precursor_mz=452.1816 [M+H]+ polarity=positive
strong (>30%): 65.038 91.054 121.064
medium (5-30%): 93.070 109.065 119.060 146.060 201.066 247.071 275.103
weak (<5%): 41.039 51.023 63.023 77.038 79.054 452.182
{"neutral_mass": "451.1743", "candidate_formulas": "C24H25N3O6 (0.0 ppm), C23H31FNO3PS (-0.7 ppm), C19H28F3N3O4S (-2.1 ppm), C23H20F3N7 (+2.4 ppm); 96 CHNOPSFCl formulas within 5 ppm", "formula": "C24H25N3O6", "precursor_ion": "C24H26N3O6+", "smiles": "CCOC(=O)c1nn(-c2ccc(C)cc2)c(=O)cc1OCC(=O)NCc1ccccc1OC", "instrument": "Orbitrap ID-X, MSn scans merged into one pseudo-MS2", "collision_energy": "stepped or merged NCE 20/30/40/60"}
